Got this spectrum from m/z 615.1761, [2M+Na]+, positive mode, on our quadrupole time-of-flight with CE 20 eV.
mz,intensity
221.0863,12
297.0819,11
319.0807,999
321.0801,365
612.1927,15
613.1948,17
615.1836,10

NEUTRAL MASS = 296.0928
FORMULA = C14H17ClN2O3
